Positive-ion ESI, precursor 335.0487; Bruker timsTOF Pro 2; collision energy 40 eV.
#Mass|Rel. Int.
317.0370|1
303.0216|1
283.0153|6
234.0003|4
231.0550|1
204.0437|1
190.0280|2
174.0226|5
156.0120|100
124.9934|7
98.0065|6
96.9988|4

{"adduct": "[M+H]+", "neutral_mass": "334.0399", "formula": "C13H10F4N2O2S", "groups": "amide; methoxy; benzene ring; thiazole; trifluoromethyl; aryl fluoride", "smiles": "COCc1nc(C(=O)Nc2cc(C(F)(F)F)ccc2F)cs1"}
